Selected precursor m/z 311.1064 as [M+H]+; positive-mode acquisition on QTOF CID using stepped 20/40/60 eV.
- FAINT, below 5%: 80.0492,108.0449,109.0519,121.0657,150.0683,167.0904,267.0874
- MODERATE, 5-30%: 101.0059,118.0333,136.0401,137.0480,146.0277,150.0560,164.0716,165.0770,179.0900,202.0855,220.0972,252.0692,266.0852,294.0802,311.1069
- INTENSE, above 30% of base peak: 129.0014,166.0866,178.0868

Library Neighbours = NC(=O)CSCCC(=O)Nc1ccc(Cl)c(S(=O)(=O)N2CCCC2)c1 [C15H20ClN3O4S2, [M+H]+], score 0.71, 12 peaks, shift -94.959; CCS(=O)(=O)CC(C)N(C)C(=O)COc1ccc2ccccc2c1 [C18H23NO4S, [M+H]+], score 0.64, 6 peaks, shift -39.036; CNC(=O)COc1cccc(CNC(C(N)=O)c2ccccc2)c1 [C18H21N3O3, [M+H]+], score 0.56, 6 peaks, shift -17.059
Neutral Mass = 310.0987
Formula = C14H18N2O4S
Fragments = 178.0868 C10H12NO2+; 166.0866 C9H12NO2+; 129.0014 C5H5O2S+
Smiles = NC(=O)CSCCC(=O)Nc1ccc2c(c1)OCCCO2
Name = 3-[(carbamoylmethyl)sulfanyl]-N-(3,4-dihydro-2H-1,5-benzodioxepin-7-yl)propanamide
